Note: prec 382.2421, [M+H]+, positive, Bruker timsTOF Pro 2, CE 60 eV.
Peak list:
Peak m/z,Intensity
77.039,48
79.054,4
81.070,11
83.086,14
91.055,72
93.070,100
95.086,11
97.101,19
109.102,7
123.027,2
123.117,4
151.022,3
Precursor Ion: C21H36NO3S+
Formula: C21H35NO3S
Smiles: O=C(NCC1(C2CCCCC2)CCCCC1)C1CC12CCS(=O)(=O)CC2
